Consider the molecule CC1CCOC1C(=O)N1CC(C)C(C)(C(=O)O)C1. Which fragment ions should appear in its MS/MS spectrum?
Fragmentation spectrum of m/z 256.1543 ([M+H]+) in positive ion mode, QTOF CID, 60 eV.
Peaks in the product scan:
+++, > 30 %: m/z 85.065; 81.070; 98.096; 79.055; 81.057
++, 5–30 %: m/z 77.038; 80.050; 65.038; 83.072; 69.070; 96.081; 106.065; 70.065; 71.049; 95.050; 123.104
